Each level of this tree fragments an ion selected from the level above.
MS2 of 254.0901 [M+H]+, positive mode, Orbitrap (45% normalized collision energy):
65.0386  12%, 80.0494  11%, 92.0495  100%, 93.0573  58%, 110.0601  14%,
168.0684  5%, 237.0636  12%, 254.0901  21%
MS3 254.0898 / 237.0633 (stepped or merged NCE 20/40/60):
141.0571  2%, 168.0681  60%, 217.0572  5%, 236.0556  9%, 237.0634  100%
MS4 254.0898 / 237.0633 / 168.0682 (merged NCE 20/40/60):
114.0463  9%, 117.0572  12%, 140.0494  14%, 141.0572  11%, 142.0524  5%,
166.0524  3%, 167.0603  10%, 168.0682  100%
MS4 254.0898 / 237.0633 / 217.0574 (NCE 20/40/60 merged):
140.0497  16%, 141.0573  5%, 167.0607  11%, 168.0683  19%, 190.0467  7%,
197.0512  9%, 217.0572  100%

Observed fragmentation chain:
C12H11F3N3+, minus H3N gives C12H8F3N2+, minus CF3 gives C11H8N2+
C12H11F3N3+, minus H3N gives C12H8F3N2+, minus FH gives C12H7F2N2+
{"formula": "C12H10F3N3", "smiles": "FC(F)(F)c1ccnc(NCc2cccnc2)c1", "name": "N-[(pyridin-3-yl)methyl]-4-(trifluoromethyl)pyridin-2-amine"}
